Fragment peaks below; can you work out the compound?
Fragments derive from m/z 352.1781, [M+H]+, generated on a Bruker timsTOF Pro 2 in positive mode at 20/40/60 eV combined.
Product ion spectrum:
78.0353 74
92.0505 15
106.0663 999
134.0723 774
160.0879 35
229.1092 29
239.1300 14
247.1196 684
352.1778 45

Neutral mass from [M+H]+: 352.1781 - 1.0073 = 351.1708 Da.
Within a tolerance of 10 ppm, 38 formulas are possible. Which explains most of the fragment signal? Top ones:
C16H22FN5O3 +0.4 ppm, 100%
C17H26N3O3P -1.0 ppm, 100%
C19H21N5O2 +3.7 ppm, 100%
C14H19F2N9 -6.6 ppm, 100%
C18H25NO6 +7.5 ppm, 100%
Both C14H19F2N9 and C19H21N5O2 rationalize the MS/MS pattern to the same extent, and the correct formula is C19H21N5O2 (+3.7 ppm, RDBE 12).
Interpretation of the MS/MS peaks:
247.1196 C12H15N4O2+, loss of C7H7N
160.0879 C9H10N3+, loss of C10H12N2O2
134.0723 C7H8N3+, loss of C12H14N2O2
106.0663 C7H8N+, loss of C12H14N4O2
78.0353 C5H4N+, loss of C14H18N4O2
Substructure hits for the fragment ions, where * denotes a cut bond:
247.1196 *n1c(NC(=O)C(C)NC(C)=O)nc2ccccc21
160.0879 *CCn1c(N*)nc2ccccc21
134.0723 *Nc1nc2ccccc2n1*
106.0663 *CCc1ccccn1
Structure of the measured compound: 2-acetamido-N-{1-[2-(pyridin-2-yl)ethyl]-1H-1,3-benzodiazol-2-yl}propanamide, C19H21N5O2, CC(=O)NC(C)C(=O)Nc1nc2ccccc2n1CCc1ccccn1.
